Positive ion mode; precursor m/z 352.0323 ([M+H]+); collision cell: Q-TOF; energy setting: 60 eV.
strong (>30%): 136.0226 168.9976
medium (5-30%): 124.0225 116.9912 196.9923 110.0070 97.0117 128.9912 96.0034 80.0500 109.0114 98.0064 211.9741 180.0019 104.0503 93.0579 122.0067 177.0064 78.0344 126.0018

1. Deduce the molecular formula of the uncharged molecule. C15H11ClFN3O2S
2. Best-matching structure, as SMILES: Fc1ccc(-c2noc(-c3cnc(C4CCCO4)s3)n2)c(Cl)c1
